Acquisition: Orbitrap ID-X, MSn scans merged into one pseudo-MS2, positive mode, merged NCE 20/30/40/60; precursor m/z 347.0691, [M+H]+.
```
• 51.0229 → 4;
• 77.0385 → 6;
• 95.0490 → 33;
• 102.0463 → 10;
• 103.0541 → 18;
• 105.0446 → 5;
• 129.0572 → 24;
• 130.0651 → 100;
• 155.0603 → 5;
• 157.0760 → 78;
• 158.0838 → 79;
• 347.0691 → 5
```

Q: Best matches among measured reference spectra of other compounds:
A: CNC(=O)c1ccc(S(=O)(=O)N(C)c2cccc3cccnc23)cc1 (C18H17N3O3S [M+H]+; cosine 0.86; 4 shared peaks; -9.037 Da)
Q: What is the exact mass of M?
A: 346.0623
Q: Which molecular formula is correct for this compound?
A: C16H14N2O5S
Q: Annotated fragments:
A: 158.0838 C10H10N2+, 157.0760 C10H9N2+, 130.0651 C9H8N+
Q: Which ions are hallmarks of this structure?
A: 77.0385 = phenyl
Q: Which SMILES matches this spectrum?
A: Cc1oc(C(=O)O)cc1S(=O)(=O)N(C)c1cccc2cccnc12
